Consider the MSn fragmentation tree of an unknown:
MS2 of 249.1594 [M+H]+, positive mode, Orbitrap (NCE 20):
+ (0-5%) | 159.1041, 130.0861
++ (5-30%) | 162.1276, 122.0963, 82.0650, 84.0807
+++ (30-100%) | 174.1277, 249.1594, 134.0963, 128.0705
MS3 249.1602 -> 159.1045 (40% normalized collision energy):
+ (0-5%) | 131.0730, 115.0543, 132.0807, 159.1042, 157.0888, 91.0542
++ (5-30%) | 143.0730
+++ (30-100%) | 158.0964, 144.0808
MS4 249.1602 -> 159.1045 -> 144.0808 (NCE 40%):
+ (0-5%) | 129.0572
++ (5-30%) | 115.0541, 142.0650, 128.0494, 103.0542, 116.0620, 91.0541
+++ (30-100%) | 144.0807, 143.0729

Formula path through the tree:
C14H21N2O2+ -(C3H8NO2)-> C11H13N+ -(CH3)-> C10H10N+
{"formula": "C14H20N2O2", "smiles": "CCC1CN(C)c2ccccc2CN1CC(=O)O"}
